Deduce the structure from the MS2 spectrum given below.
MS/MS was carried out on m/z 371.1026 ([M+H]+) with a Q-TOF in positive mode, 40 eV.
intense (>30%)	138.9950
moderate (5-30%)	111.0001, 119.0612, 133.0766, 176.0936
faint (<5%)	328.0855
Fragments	176.0936 C8H10N5+, 138.9950 C7H4ClO+, 133.0766 C8H9N2+, 119.0612 C7H7N2+, 111.0001 C6H4Cl+
Formula	C17H15ClN6O2
Smiles	c1ccc(NC(=O)CNC(=O)c2cccc(Cl)c2)cc1-c1nnnn1C
